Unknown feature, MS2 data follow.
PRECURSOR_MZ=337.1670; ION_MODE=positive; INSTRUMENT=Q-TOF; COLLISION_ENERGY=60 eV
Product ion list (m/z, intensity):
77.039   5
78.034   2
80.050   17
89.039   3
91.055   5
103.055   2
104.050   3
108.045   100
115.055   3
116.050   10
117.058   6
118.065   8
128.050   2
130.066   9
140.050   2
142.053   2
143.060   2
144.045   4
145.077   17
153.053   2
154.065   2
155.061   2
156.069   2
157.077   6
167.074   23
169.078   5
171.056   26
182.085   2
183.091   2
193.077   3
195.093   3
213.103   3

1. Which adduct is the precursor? [M+H]+
2. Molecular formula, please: C19H20N4O2
3. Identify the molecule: rac-1-methyl-N-[(2R,3R)-2-(1-phenyl-1H-pyrazol-5-yl)oxolan-3-yl]-1H-pyrrole-2-carboxamide
4. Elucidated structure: Cn1cccc1C(=O)NC1CCOC1c1ccnn1-c1ccccc1
